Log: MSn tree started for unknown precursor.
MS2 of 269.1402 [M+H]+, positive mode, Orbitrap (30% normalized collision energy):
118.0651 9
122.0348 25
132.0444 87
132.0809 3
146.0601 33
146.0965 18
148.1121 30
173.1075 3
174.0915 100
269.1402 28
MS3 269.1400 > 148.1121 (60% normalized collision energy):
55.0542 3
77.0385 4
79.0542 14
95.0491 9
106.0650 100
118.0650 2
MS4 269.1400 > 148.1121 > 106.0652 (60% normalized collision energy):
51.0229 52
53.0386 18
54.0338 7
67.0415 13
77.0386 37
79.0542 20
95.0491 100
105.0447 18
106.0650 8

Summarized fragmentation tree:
C15H17N4O+ -(C5H3N3O)-> C10H14N+ -(C3H6)-> C7H8N+
1. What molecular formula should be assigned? C15H16N4O
2. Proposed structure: O=C(Nc1cccnn1)N1CCCCc2ccccc21
